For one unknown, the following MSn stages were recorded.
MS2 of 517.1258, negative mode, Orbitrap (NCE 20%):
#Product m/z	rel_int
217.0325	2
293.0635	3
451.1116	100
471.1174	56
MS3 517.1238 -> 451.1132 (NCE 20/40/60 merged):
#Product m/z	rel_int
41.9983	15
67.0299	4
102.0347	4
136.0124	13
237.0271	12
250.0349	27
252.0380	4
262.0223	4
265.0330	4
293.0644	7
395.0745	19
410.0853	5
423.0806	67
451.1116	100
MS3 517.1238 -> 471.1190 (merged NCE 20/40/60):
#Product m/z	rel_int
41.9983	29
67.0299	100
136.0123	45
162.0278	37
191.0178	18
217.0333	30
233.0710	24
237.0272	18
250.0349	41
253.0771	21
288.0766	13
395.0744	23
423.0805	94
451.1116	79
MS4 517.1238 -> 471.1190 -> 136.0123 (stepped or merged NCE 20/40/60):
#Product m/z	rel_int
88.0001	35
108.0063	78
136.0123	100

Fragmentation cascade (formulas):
C23H17F4N6O4- -(CH3FO2)-> C22H14F3N6O2-
C23H17F4N6O4- -(CH2O2)-> C22H15F4N6O2- -(C19H14FN3O2)-> C3HF3N3-
What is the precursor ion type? [M+HCOO]-. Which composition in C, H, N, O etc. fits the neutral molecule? C22H16F4N6O2. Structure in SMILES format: O=c1[nH]nc(Cc2ccc(F)c(C(=O)N3CCn4nc(C(F)(F)F)nc4C3)c2)c2ccccc12. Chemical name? Fluzoparib.
